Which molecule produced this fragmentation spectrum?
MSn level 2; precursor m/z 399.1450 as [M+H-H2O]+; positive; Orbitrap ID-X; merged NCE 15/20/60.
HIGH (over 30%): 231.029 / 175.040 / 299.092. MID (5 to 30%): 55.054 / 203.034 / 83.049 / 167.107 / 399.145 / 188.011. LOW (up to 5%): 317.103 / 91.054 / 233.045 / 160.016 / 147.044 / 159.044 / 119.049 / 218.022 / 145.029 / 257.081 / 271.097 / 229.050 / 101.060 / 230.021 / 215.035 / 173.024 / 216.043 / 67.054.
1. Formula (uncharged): C22H24O8
2. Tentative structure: CC=C(C)C(=O)OC(COc1c2occc2c(OC)c2ccc(=O)oc12)C(C)(C)O
